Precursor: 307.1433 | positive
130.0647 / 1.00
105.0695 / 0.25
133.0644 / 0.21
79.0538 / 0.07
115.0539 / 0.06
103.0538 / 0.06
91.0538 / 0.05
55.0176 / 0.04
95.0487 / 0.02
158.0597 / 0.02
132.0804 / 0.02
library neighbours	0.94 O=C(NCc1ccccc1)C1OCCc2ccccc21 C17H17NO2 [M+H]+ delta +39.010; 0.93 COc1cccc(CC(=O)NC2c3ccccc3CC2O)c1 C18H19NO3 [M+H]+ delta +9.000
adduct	[M+H]+
candidate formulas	C14H19ClN6 (+0.2 ppm), C14H18F4N2O (+1.6 ppm), C19H18N2O2 (-2.6 ppm), C11H20ClFN6O (-3.6 ppm), C13H23ClF4O (-4.4 ppm); 16 CHNOPSFCl formulas within 5 ppm
formula	C19H18N2O2
groups	amide, alcohol, benzene ring, indole
name	N-[(1R,2S)-2-hydroxy-2,3-dihydro-1H-inden-1-yl]-2-(1H-indol-3-yl)acetamide
smiles	O=C(Cc1c[nH]c2ccccc12)NC1c2ccccc2CC1O
instrument	Orbitrap ID-X
collision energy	60% (normalized)
